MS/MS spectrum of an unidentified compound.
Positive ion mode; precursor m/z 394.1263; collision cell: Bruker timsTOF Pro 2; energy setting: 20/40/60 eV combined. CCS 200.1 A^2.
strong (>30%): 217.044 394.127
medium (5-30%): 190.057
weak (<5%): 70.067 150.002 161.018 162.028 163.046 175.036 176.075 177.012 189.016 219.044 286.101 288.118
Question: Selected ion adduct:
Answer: [M+H]+
Question: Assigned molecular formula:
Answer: C18H23N3O3S2
Question: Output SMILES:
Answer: CCCS(=O)(=O)N1CCCC1C(=O)Nc1ccc2nc(C3CC3)sc2c1
